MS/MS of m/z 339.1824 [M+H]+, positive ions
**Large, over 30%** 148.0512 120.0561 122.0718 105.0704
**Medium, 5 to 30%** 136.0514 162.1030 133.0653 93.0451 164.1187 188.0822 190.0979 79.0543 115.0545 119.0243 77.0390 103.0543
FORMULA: C19H22N4O2
SMILES: O=C(Nc1cccnc1N1CCCC1)NC1c2ccccc2CC1O
INSTRUMENT: Bruker timsTOF Pro 2
COLLISION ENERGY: 60 eV
CCS: 183.0
